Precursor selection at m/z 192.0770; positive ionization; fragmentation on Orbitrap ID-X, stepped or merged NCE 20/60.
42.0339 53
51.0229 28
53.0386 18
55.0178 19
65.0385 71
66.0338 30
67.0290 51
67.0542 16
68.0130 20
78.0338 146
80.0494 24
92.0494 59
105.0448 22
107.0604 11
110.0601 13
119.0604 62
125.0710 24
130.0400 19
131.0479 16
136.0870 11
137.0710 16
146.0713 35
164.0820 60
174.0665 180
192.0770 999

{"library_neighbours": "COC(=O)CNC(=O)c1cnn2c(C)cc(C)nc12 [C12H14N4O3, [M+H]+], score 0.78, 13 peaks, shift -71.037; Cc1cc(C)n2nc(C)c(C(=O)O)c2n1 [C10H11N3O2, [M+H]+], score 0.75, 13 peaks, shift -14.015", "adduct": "[M+H]+", "candidate_formulas": "C9H9N3O2 (+1.3 ppm), C6H10FN3O3 (-4.7 ppm)", "formula": "C9H9N3O2", "fragments": "174.0665 C9H8N3O+, 164.0820 C8H10N3O+, 146.0713 C8H8N3+", "smiles": "Cc1cc(C)n2ncc(C(=O)O)c2n1"}
